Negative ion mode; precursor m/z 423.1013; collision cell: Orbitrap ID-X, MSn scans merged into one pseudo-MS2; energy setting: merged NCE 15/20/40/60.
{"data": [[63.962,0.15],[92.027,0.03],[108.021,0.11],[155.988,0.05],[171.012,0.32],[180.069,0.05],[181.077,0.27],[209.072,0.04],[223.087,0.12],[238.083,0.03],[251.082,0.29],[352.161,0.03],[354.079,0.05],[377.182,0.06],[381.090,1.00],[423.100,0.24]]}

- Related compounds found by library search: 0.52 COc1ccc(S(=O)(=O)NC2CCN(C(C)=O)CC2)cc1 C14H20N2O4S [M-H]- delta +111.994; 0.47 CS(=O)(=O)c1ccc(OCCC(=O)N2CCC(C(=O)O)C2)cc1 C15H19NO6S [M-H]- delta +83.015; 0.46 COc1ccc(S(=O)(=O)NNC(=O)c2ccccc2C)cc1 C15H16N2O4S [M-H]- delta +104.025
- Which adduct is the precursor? [M-H]-
- Candidate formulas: C14H30ClO8PS (-0.4 ppm), C22H20N2O5S (-1.7 ppm), C13H19F2N6O6P (+3.3 ppm), C26H20N2S2 (+4.2 ppm); 128 CHNOPSFCl formulas within 5 ppm
- what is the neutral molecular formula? C22H20N2O5S
- Which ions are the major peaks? 381.090 C20H17N2O4S-; 251.082 C15H11N2O2-; 171.012 C7H7O3S-
- Degree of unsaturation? 14
- What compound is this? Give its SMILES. COc1ccc(S(=O)(=O)N(C(C)=O)c2ccccc2C=Cc2cc[n+]([O-])cc2)cc1
